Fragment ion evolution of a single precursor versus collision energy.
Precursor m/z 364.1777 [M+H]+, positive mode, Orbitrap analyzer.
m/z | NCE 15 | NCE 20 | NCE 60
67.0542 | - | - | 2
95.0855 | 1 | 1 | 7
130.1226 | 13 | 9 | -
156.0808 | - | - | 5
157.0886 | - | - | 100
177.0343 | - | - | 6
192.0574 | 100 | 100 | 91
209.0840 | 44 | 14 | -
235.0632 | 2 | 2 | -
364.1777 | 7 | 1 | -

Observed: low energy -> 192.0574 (C11H11ClN+) base peak; high energy -> 157.0886 (C11H11N+) base peak.
{"formula": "C19H26ClN3O2", "smiles": "Cn1cc(CCNC(=O)NC2CCC(CO)CC2)c2ccc(Cl)cc21"}
